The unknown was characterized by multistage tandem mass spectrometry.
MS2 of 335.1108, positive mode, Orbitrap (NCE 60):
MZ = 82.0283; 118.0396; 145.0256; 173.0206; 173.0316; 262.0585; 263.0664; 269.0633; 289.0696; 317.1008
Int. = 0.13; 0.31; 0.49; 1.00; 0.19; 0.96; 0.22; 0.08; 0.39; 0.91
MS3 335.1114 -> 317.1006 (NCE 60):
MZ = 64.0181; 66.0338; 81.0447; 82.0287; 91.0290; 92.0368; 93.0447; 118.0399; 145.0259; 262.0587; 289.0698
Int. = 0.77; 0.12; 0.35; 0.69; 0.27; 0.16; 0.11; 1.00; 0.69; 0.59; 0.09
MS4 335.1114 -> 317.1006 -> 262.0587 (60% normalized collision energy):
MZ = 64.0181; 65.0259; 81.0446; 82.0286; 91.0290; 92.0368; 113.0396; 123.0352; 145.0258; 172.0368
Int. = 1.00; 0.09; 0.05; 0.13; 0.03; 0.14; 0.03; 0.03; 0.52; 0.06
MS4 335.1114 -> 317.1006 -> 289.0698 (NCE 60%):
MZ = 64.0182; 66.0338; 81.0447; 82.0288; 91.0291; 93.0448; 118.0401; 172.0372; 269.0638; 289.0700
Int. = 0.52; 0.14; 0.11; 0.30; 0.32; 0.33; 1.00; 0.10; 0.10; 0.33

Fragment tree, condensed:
C16H14F3N4O+ -(H2O)-> C16H12F3N4+ -(C3H5N)-> C13H7F3N3+
C16H14F3N4O+ -(H2O)-> C16H12F3N4+ -(C2H4)-> C14H8F3N4+
1. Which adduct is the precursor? [M+H]+
2. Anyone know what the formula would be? C16H13F3N4O
3. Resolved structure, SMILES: CCc1nc2c(NC(=O)c3ccc(C(F)(F)F)cc3)cccn2n1
4. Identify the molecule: N-{2-ETHYL-[1,2,4]TRIAZOLO[1,5-A]PYRIDIN-8-YL}-4-(TRIFLUOROMETHYL)BENZAMIDE
